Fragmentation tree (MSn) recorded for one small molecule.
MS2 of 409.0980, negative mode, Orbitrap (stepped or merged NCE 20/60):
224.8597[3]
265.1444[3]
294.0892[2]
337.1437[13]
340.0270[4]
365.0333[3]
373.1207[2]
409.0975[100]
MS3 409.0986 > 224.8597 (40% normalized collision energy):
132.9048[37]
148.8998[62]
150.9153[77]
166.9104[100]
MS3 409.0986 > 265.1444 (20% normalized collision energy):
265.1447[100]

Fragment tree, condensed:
C22H19Cl2N4- -(C6H2Cl2)-> C16H17N4-
1. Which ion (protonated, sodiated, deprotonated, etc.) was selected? [M-H]-
2. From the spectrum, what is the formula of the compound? C22H20Cl2N4
3. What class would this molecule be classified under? Imidazoquinolines
4. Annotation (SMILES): Clc1ccc(Nc2nc3ccccc3c3nc(C4CCCCC4)[nH]c23)cc1Cl
